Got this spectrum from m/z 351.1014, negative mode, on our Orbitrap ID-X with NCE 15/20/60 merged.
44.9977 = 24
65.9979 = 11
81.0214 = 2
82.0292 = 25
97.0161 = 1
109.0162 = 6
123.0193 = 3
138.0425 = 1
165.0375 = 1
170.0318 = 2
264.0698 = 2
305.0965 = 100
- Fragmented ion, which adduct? [M+HCOO]-
- Give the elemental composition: C15H18N2O3S
- Main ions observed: 109.0162 C5H3NO2-; 82.0292 C4H4NO-; 65.9979 C3NO-
- Functional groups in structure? amide, thiophene
- Annotation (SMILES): Cc1oncc1C(=O)NCC1(c2cccs2)CCOCC1
